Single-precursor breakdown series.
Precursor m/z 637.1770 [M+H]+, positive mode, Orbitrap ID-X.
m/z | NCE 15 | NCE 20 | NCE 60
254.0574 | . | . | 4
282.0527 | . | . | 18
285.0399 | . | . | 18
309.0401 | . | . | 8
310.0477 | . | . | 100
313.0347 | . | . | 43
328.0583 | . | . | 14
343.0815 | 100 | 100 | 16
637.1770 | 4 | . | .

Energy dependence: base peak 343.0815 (C18H15O7+) at low CE -> 310.0477 (C17H10O6+) at high CE.
FRAGMENTS	343.0815 C18H15O7+, 328.0583 C17H12O7+, 313.0347 C16H9O7+, 310.0477 C17H10O6+, 285.0399 C15H9O6+, 282.0527 C16H10O5+
FORMULA	C29H32O16
CLASS	Isoflavonoid O-glycosides
SMILES	COc1c(OC2OC(COC3OCC(O)(CO)C3O)C(O)C(O)C2O)cc2occ(-c3ccc4c(c3)OCO4)c(=O)c2c1OC
